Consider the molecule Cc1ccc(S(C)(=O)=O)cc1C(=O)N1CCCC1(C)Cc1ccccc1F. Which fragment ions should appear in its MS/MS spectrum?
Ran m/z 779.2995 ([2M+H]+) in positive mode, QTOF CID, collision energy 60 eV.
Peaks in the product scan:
109.045=54
135.061=39
197.027=1000
214.054=58
390.154=279
CCS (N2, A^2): 261.4
